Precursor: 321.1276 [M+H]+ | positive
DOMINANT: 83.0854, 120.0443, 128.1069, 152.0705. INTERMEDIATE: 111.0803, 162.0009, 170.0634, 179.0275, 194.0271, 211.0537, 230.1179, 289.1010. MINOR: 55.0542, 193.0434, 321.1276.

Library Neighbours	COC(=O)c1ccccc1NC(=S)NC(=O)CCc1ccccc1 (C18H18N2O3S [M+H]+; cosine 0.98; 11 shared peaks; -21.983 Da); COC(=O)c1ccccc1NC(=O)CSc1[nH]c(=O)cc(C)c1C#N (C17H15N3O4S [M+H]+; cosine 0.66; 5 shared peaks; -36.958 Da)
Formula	C16H20N2O3S
Smiles	COC(=O)c1ccccc1NC(=S)NC(=O)C1CCCCC1
Instrument	Orbitrap ID-X
Collision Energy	NCE 20
